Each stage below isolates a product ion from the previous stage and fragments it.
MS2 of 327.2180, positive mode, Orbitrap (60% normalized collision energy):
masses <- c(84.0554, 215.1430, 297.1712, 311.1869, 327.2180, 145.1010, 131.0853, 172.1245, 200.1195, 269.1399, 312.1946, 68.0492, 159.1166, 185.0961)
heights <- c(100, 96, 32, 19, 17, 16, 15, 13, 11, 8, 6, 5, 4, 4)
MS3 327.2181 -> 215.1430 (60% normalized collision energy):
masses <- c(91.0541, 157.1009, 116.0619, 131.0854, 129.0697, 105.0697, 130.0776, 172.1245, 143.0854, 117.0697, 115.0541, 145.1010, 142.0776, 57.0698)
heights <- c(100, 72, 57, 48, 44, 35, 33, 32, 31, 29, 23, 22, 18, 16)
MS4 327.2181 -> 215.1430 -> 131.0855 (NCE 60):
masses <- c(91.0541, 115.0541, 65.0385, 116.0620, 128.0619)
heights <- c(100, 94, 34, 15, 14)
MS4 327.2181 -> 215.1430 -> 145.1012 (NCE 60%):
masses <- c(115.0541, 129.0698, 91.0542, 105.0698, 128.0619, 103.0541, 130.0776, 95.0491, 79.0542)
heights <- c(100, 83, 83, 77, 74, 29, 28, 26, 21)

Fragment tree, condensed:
C19H27N4O+ -(C4H8N4)-> C15H19O+ -(C5H8O)-> C10H11+
C19H27N4O+ -(C4H8N4)-> C15H19O+ -(C4H6O)-> C11H13+
What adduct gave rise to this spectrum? [M+H]+. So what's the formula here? C19H26N4O. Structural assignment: Cn1nncc1CNC(=O)c1ccc2c(c1)C(C)(C)CCC2(C)C.
